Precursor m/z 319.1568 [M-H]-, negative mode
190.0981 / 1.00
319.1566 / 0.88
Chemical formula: C19H20N4O
Major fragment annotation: 190.0981 C10H12N3O-
Structure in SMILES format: O=C(NCc1cc2ccccc2[nH]1)c1ccc(NCC2CC2)nc1
MS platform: Bruker timsTOF Pro 2
Energy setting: 20 eV
Collision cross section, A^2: 191.7
